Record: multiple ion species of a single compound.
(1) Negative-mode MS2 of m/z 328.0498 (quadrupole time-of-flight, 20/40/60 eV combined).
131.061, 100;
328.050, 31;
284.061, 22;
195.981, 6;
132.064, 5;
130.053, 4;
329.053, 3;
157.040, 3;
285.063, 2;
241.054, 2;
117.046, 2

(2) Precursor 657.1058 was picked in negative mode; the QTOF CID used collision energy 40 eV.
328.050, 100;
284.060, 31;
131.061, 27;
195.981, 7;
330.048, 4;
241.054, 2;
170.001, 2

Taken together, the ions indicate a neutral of 329.0571 from 328.0498 as [M-H]-, 329.0565 from 657.1058 as [2M-H]-.
1. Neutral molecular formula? C16H12ClN3O3
2. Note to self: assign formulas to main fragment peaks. from the [2M-H]- precursor, 328.050 C16H11ClN3O3-, 284.060 C15H11ClN3O-, 195.981 C8H3ClNO3-, 131.061 C8H7N2-
3. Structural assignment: O=C(Cc1n[nH]c2ccccc12)Nc1cc(Cl)cc(C(=O)O)c1
